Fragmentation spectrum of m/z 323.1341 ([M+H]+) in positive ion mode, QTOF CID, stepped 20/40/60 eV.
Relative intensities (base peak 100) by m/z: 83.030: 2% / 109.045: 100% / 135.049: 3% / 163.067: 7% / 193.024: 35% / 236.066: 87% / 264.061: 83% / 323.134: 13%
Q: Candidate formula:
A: C15H19FN4OS
Q: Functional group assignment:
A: amide, aniline nitrogen, benzene ring, aryl fluoride
Q: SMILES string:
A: CC(C)NC(=O)CN(C)c1nnc(Cc2ccc(F)cc2)s1
